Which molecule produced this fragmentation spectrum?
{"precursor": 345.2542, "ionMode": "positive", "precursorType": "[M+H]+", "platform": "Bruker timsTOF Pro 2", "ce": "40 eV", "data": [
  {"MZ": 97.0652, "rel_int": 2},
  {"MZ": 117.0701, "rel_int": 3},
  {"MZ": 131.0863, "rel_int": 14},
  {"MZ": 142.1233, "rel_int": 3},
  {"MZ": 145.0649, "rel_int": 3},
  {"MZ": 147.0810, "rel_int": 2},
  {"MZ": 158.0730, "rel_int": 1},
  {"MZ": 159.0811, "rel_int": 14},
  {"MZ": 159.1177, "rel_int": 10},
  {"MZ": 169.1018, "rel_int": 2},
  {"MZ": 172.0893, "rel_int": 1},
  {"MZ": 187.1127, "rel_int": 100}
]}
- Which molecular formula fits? C21H32N2O2
- Putative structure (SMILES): CN(C)C1(CNC2CCCOc3cc4c(cc32)CCC4)CCOCC1
